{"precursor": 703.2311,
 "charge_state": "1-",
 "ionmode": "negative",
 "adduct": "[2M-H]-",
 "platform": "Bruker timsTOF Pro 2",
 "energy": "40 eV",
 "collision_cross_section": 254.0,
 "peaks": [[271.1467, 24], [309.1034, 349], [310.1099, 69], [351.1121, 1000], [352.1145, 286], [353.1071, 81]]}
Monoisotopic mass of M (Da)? 352.1190. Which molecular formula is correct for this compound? C17H21ClN2O4. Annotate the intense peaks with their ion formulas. 351.1121 C17H20ClN2O4-.
